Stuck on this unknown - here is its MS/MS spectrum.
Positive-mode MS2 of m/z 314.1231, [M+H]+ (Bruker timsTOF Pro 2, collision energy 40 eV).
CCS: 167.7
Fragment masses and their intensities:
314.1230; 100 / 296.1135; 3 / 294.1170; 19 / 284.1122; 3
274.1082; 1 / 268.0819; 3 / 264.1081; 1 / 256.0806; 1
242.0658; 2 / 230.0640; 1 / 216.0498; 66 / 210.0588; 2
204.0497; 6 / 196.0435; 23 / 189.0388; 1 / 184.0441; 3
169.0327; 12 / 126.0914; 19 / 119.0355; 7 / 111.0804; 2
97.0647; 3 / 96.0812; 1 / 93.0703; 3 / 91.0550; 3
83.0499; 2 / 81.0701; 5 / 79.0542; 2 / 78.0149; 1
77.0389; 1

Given [M+H]+, one obtains M = 314.1231 - 1.0073 = 313.1158 Da.
Against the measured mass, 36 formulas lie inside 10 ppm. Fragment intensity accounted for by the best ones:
C8H20FN7OS2 +1.1 ppm, 93%
C13H14F3N5O +2.5 ppm, 99%
C15H20FNO3S +3.3 ppm, 95%
Most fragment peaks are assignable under C13H14F3N5O, so it is kept (+2.5 ppm, RDBE 8).
Peak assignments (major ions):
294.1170 C13H14F2N5O+, loss of hydrogen fluoride (FH)
216.0498 C7H5F3N5+, loss of C6H10O
204.0497 C6H5F3N5+, loss of C7H10O
126.0914 C7H12NO+, loss of C6H3F3N4
119.0355 C5H3N4+, loss of C8H12F3NO
Final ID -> FC(F)(F)c1nc(N2CCC3(CCOC3)C2)c2nc[nH]c2n1 | C13H14F3N5O
